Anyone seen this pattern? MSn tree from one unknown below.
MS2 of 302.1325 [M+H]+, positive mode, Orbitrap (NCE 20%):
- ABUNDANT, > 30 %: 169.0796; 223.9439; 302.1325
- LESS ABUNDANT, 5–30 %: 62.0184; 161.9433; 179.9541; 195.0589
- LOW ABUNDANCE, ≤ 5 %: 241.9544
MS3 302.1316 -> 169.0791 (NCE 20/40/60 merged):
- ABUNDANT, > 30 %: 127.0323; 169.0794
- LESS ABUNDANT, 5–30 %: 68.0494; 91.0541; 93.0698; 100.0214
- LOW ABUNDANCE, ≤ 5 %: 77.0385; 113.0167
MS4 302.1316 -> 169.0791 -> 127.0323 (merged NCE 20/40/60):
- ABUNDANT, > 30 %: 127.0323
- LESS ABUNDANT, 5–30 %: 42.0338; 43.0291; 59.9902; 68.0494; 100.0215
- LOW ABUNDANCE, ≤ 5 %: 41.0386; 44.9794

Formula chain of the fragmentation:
C16H20N3OS+ -(C8H7NO)-> C8H13N2S+ -(C3H6)-> C5H7N2S+
Question: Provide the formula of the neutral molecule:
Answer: C16H19N3OS
Question: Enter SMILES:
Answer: Cc1ccc(NC(=O)Nc2nc3c(s2)CC(C)CC3)cc1
Question: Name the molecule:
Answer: 1-(4-methylphenyl)-3-(6-methyl-4,5,6,7-tetrahydro-1,3-benzothiazol-2-yl)urea
